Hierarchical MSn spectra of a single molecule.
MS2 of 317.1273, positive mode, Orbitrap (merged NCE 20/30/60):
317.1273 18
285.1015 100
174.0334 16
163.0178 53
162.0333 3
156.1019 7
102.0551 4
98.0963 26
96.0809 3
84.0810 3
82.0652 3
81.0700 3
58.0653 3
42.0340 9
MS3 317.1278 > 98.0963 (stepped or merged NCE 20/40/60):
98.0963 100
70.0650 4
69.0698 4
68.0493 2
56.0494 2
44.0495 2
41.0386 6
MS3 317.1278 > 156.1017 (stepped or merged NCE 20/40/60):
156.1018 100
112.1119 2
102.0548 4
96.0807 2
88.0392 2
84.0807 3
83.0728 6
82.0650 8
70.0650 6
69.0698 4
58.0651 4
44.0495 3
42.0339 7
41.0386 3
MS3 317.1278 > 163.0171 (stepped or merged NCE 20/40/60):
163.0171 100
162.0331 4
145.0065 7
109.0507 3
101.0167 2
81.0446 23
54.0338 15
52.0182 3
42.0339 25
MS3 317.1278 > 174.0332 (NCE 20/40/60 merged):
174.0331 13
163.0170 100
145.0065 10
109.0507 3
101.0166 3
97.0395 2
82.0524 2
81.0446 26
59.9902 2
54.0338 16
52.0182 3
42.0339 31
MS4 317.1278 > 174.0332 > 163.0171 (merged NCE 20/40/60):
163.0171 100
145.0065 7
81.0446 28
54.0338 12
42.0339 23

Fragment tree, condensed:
C12H21N4O4S+ -(C6H9N3O4S)-> C6H12N+
C12H21N4O4S+ -(C4H7N3O2S)-> C8H14NO2+
C12H21N4O4S+ -(C7H13NO2)-> C5H8N3O2S+
1. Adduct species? [M+H]+
2. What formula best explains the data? C12H20N4O4S
3. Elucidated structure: COC(=O)N1CCC(CNS(=O)(=O)c2cn(C)cn2)CC1
